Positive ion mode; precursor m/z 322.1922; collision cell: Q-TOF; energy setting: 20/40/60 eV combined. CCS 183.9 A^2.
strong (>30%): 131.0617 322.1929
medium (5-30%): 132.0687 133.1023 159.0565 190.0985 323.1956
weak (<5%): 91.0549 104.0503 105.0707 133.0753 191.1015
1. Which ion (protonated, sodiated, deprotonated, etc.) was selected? [M+H]+
2. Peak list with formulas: 190.0985 C10H12N3O+; 159.0565 C9H7N2O+; 133.1023 C10H13+; 131.0617 C8H7N2+
3. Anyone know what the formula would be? C20H23N3O
4. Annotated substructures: amide; benzene ring; pyridine
5. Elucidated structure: Cc1ccc(C)c(C(C)N(C)C(=O)Cc2c[nH]c3ncccc23)c1
